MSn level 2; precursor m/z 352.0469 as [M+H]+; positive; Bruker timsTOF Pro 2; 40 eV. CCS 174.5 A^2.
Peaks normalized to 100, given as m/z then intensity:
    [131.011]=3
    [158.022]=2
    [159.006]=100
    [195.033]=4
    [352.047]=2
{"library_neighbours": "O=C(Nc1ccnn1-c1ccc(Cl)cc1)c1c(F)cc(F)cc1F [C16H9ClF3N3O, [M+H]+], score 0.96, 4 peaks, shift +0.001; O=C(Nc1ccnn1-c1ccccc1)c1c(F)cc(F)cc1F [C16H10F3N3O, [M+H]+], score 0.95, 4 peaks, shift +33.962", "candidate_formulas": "C16H9ClF3N3O (+2.8 ppm), C14H14ClN5S2 (+4.9 ppm), C9H3F6N9 (-5.5 ppm), C12H15Cl2F4NO2 (-5.6 ppm), C13H13ClF3N3OS (-6.8 ppm); 116 CHNOPSFCl formulas within 10 ppm", "formula": "C16H9ClF3N3O", "smiles": "O=C(Nc1ccnn1-c1cccc(Cl)c1)c1c(F)cc(F)cc1F", "name": "N-[1-(3-chlorophenyl)-1H-pyrazol-5-yl]-2,4,6-trifluorobenzamide"}
